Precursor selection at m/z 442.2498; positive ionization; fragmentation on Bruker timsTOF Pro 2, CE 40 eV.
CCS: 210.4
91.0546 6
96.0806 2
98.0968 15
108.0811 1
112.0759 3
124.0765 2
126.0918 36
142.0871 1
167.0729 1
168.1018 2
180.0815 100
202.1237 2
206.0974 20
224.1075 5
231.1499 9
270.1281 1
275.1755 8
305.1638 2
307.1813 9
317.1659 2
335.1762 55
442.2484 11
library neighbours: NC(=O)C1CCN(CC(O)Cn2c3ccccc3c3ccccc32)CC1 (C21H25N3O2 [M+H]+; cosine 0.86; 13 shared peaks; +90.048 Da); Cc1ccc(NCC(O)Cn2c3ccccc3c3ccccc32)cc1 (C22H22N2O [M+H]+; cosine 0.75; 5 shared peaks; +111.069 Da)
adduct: [M+H]+
formula: C28H31N3O2
fragments: 335.1762 C21H23N2O2+, 180.0815 C13H10N+, 126.0918 C7H12NO+
groups: amide; alcohol; tertiary amine; benzene ring; indole; piperidine
smiles: O=C(NCc1ccccc1)C1CCN(CC(O)Cn2c3ccccc3c3ccccc32)CC1
